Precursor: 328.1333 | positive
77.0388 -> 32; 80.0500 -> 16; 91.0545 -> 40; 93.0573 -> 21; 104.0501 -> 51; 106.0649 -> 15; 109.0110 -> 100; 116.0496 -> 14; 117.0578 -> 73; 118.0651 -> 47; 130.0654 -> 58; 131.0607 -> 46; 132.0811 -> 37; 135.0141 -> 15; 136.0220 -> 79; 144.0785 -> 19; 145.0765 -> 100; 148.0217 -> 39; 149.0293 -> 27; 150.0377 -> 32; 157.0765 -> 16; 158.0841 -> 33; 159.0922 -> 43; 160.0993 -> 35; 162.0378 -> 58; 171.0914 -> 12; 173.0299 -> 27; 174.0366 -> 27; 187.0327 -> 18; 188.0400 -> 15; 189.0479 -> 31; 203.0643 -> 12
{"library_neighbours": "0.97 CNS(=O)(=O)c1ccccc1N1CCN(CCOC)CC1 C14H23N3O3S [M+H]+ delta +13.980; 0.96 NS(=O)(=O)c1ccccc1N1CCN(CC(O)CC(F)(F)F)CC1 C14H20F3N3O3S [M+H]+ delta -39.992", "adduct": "[M+H]+", "neutral_mass": "327.1253", "formula": "C14H21N3O4S", "diagnostic_ions": "77.0388 = phenyl", "name": "methyl 2-{4-[2-(methylsulfamoyl)phenyl]piperazin-1-yl}acetate", "smiles": "CNS(=O)(=O)c1ccccc1N1CCN(CC(=O)OC)CC1", "instrument": "Bruker timsTOF Pro 2", "collision_energy": "60 eV", "ccs": "169.5"}
